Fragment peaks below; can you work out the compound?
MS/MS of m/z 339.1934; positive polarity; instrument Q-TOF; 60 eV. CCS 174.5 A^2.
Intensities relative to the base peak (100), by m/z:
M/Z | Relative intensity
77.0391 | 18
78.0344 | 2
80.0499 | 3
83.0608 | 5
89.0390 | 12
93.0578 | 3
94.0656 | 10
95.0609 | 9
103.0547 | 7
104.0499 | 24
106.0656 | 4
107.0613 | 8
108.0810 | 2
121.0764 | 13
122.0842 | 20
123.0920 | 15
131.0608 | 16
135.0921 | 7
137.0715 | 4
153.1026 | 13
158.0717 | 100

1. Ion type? [M+H]+
2. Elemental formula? C18H22N6O
3. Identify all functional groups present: secondary amine, benzene ring, pyrazole
4. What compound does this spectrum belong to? {[(2R,3S)-2-(1-methyl-1H-pyrazol-5-yl)oxolan-3-yl]methyl}({[3-(1H-1,2,4-triazol-1-yl)phenyl]methyl})amine
5. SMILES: C(NCc1cccc(-n2cncn2)c1)C1CCOC1c1ccnn1C
